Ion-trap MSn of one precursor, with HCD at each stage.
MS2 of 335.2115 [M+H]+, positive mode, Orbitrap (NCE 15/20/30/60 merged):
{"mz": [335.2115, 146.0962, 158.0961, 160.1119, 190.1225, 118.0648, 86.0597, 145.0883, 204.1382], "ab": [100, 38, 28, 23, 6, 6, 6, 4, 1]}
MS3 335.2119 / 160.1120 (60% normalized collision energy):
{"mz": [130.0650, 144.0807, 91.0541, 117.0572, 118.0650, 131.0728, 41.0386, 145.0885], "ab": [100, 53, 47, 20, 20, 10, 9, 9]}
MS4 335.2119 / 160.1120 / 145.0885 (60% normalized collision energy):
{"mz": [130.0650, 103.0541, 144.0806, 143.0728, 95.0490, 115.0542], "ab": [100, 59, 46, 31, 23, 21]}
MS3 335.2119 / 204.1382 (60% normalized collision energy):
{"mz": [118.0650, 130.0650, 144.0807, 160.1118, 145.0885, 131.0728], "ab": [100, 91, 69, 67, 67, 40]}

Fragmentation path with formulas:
C22H27N2O+, minus C11H13NO gives C11H14N+, minus CH3 gives C10H11N+
C22H27N2O+, minus C9H9N gives C13H18NO+
FORMULA: C22H26N2O
SMILES: Cc1c(C)n(CC(O)CN2CCc3ccccc3C2)c2ccccc12
NAME: 1-(3,4-dihydro-2(1H)-isoquinolinyl)-3-(2,3-dimethyl-1H-indol-1-yl)-2-propanol
